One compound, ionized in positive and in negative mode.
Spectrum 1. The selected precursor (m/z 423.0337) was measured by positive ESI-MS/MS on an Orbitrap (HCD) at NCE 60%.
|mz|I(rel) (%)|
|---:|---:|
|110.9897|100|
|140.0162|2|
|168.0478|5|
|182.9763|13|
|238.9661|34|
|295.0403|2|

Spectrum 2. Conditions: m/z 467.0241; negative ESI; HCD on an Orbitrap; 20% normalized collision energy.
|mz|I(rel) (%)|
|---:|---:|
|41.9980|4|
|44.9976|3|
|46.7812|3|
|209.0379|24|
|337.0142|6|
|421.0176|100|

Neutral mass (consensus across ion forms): 422.0264 from 423.0337 as [M+H]+; 422.0259 from 467.0241 as [M+HCOO]-
Elemental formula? C19H16Cl2N2O3S. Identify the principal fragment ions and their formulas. from the [M+H]+ precursor, 238.9661 C11H5Cl2O2+, 182.9763 C9H5Cl2+, 168.0478 C8H10NOS+, 110.9897 C5H3OS+. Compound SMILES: C(CNC(=O)c1ccc(-c2ccc(Cl)c(Cl)c2)o1)CNC(=O)c1cccs1.
